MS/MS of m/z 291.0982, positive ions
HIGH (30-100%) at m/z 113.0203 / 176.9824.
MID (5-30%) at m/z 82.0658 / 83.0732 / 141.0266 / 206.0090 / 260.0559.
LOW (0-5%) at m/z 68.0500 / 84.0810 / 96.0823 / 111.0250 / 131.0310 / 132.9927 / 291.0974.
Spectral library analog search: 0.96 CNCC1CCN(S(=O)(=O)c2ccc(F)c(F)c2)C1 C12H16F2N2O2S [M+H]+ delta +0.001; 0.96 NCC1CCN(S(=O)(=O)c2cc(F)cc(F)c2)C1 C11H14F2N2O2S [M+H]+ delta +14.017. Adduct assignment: [M+H]+. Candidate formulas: C15H18N2S2 (-0.7 ppm), C15H10N6O (-2.4 ppm), C12H16F2N2O2S (+3.0 ppm), C10H18F3O4P (+5.0 ppm), C14H14F4O2 (-7.1 ppm); 45 CHNOPSFCl formulas within 10 ppm. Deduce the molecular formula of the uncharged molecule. C12H16F2N2O2S. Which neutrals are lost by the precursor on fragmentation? CH5N (methylamine) to 260.0559. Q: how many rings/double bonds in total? 5. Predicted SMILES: C1CC(CNC)CN1S(=O)(=O)c1cc(F)cc(F)c1. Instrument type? Bruker timsTOF Pro 2. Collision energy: 40 eV. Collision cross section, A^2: 162.3.
